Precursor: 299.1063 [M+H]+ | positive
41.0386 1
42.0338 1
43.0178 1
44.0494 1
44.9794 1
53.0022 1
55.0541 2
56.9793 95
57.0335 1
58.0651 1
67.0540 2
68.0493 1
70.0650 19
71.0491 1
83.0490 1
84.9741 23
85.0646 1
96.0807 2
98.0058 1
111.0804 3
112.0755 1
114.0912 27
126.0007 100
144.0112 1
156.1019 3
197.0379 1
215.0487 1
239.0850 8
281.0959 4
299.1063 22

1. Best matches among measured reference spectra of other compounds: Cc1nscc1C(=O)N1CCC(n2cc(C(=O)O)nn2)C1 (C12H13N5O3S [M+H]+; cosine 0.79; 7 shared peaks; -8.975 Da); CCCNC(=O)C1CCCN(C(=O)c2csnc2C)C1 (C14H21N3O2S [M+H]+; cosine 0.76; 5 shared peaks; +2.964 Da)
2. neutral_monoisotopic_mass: 298.0987
3. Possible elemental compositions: C11H12F2N6O2 (+0.1 ppm), C13H18N2O4S (+1.0 ppm), C10H19FN2O5S (-2.8 ppm), C14H11FN6O (+4.0 ppm), C10H16F2N2O6 (+4.6 ppm); 22 CHNOPSFCl formulas within 5 ppm
4. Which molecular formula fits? C13H18N2O4S
5. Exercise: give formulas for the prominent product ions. 126.0007 C5H4NOS+; 114.0912 C6H12NO+; 70.0650 C4H8N+
6. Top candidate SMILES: Cc1nscc1C(=O)N(CCC(=O)O)CC1CCCO1
7. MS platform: Orbitrap ID-X, MSn scans merged into one pseudo-MS2
8. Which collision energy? NCE 20/30/40/60 merged
